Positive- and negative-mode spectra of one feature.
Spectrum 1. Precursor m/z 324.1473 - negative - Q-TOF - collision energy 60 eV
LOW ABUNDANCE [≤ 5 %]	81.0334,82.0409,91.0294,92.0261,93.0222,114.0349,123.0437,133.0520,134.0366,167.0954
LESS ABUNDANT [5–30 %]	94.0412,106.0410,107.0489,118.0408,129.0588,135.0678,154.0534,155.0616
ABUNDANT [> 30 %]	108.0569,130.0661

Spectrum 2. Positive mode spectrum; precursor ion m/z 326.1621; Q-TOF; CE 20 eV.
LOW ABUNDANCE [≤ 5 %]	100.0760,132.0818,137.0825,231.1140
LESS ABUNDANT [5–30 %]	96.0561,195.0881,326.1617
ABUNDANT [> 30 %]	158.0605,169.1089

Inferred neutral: 325.1546 from 324.1473 as [M-H]-, 325.1548 from 326.1621 as [M+H]+
What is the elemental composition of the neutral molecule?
C17H19N5O2
Exercise: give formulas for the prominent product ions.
from the [M+H]+ precursor, 195.0881 C8H11N4O2+, 169.1089 C7H13N4O+, 158.0605 C10H8NO+, 96.0561 C4H6N3+
Connectivity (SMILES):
COC1CC(c2ncn[nH]2)N(C(=O)c2cc3ccc(C)cc3[nH]2)C1
